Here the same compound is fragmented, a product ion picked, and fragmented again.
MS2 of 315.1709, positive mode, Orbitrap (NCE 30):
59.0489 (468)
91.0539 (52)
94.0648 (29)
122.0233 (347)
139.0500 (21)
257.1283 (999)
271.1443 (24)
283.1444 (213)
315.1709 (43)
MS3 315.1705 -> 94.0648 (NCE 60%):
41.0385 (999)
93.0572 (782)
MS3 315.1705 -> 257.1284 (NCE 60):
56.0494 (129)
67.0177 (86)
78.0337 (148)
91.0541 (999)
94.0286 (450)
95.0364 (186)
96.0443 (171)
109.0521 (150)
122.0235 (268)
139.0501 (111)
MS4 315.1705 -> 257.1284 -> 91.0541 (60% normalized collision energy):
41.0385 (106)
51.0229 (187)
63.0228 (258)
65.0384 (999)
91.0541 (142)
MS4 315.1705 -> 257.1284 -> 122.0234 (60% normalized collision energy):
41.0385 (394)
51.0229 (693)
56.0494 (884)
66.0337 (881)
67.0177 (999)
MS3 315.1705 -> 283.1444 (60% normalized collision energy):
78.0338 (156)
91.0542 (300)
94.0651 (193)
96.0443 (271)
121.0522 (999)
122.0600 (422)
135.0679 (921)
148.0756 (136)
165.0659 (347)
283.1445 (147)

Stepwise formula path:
C18H23N2O3+ -(C12H15NO3)-> C6H8N+
C18H23N2O3+ -(C3H6O)-> C15H17N2O2+ -(C8H10N2O2)-> C7H7+
C18H23N2O3+ -(C3H6O)-> C15H17N2O2+ -(C9H13N)-> C6H4NO2+
C18H23N2O3+ -(CH4O)-> C17H19N2O2+
{"adduct": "[M+H]+", "formula": "C18H22N2O3", "smiles": "COCCOc1cc(C(=O)NCCCc2ccccc2)ccn1", "name": "2-(2-methoxyethoxy)-N-(3-phenylpropyl)isonicotinamide"}
